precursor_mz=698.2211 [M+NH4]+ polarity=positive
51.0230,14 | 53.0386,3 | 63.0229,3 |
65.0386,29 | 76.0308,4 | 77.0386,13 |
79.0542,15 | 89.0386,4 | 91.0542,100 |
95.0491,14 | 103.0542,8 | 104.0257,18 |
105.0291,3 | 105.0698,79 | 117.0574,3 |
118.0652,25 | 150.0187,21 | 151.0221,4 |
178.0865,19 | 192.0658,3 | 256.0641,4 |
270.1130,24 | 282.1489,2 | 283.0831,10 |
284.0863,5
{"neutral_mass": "680.1862", "formula": "C34H36N2O9S2", "diagnostic_ions": "91.0542 = benzyl/tropylium; 77.0386 = phenyl", "smiles": "O(Cc1ccc(C)cc1)c1ccc(N(Cc2ccc(N(CC(=O)OC)S(C)(=O)=O)cc2)S(=O)(=O)Cc2ccccc2)cc1C(=O)OC", "name": "PTP1B-IN-2", "instrument": "Orbitrap ID-X, MSn scans merged into one pseudo-MS2", "collision_energy": "stepped or merged NCE 15/20/40/60"}
